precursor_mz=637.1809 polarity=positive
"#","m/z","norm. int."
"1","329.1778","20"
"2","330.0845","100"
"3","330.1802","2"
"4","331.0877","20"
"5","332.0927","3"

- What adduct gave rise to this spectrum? [2M+Na]+
- Which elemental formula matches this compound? C17H13N3O3
- Peak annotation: 330.0845 C17H13N3NaO3+
- Which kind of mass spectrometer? Bruker timsTOF Pro 2
- Which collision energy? 20 eV
- CCS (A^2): 240.1
